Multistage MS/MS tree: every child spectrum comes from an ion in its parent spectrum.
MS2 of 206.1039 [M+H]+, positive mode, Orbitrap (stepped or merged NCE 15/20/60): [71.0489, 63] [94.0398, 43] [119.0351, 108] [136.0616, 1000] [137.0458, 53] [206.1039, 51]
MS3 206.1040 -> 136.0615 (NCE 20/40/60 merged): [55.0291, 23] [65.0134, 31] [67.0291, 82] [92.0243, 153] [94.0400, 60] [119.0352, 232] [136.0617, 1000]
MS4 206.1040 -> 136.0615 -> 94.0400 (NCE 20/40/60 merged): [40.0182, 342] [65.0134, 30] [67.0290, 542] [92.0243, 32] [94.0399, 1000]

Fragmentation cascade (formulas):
C9H12N5O+ -(C4H6O)-> C5H6N5+ -(CH2N2)-> C4H4N3+
1. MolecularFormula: C9H11N5O
2. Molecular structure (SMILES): Nc1ncnc2c1ncn2C1CCCO1
